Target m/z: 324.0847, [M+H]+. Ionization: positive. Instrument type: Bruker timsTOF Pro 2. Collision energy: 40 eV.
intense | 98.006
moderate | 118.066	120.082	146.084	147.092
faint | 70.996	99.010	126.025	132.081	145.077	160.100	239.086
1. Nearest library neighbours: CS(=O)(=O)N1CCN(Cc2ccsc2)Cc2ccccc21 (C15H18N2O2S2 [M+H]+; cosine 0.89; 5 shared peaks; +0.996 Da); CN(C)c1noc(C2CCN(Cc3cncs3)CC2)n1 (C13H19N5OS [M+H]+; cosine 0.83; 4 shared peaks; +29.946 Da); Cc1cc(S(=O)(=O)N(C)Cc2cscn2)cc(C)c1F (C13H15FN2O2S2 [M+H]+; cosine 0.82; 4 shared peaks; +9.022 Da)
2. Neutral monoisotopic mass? 323.0762
3. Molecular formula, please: C14H17N3O2S2
4. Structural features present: tertiary amine; aniline nitrogen; sulfonamide; benzene ring; thiazole
5. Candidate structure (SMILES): n1csc(CN2CCN(S(C)(=O)=O)c3ccccc3C2)c1
6. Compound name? 1-methanesulfonyl-4-[(1,3-thiazol-5-yl)methyl]-2,3,4,5-tetrahydro-1H-1,4-benzodiazepine
